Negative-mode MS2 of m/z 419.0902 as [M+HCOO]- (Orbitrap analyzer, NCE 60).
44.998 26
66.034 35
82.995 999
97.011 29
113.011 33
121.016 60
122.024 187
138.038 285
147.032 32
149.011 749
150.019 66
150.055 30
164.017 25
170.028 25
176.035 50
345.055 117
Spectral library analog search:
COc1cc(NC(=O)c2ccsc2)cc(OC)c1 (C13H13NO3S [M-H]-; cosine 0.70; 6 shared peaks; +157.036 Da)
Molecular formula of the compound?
C18H18N2O5S
Annotate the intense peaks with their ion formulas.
345.055 C16H13N2O5S-, 176.035 C9H6NO3-, 150.019 C7H4NO3-, 149.011 C7H3NO3-, 138.038 C7H8NS-, 122.024 C6H4NO2-, 121.016 C6H3NO2-, 82.995 C4H3S-
Please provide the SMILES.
O=C(Nc1ccc2c(c1)OCCO2)C1COCC(=O)N1Cc1cccs1
